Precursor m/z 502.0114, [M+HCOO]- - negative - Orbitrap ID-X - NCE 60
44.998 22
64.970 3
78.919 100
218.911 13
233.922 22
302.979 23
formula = C17H20BrN3O3S2
fragments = 233.922 C6H5BrNO2S-, 218.911 C6H4BrO2S-, 78.919 Br-
diagnostic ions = 78.919 = bromide
groups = sulfonamide, urea, benzene ring, piperazine, thiophene, aryl bromide
smiles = N1(S(=O)(=O)c2cccc(Br)c2)CCN(C(=O)NC(C)c2cccs2)CC1
